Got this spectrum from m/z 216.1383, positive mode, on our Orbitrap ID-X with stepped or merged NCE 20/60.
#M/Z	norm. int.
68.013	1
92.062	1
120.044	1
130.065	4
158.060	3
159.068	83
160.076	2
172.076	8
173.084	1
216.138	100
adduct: [M+H]+
neutral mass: 215.1310
formula: C14H17NO
class: Quinolines and derivatives
groups: benzene ring, pyridine
smiles: CCCCCc1cc(=O)c2ccccc2[nH]1
name: 2-Pentyl-1H-quinolin-4-one
